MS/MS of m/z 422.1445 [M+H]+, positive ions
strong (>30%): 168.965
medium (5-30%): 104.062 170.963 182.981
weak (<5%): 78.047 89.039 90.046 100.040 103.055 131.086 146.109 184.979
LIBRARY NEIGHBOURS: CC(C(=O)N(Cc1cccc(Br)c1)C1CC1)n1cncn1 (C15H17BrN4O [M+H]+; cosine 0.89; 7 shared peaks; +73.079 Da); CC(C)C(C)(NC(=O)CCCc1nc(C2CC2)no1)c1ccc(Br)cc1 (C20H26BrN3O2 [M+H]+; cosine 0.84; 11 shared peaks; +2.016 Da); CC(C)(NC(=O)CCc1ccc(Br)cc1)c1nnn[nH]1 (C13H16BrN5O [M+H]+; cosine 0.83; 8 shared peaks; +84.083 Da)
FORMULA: C20H28BrN3O2
SMILES: O=C(CCc1nc(C(C)(C)C)no1)NC(C)(c1ccc(Br)cc1)C(C)C
INSTRUMENT: Bruker timsTOF Pro 2
COLLISION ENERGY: 60 eV
CCS: 195.2
